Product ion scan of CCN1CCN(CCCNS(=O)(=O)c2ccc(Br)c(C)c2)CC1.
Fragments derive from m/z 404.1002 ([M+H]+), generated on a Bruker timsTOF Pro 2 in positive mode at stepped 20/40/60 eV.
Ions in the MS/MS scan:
strong (>30%): 168.965 404.100
medium (5-30%): 84.081 112.101 127.123 232.927
